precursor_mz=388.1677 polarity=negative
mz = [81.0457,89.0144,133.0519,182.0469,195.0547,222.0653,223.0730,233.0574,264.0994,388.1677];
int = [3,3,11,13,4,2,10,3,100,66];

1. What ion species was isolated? [M-H]-
2. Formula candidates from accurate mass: C12H26ClF2N7O3 (-1.0 ppm), C14H25FN7O3P (+2.4 ppm), C21H20FN7 (-3.7 ppm); 50 CHNOPSFCl formulas within 5 ppm
3. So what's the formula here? C21H20FN7
4. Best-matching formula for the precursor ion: C21H19FN7-
5. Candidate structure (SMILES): CC(Nc1cc(-c2cnn(C)c2)cc(Nc2cnccn2)n1)c1ccc(F)cc1
6. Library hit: ilginatinib
7. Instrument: Orbitrap ID-X, MSn scans merged into one pseudo-MS2
8. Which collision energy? stepped or merged NCE 20/40/45/60
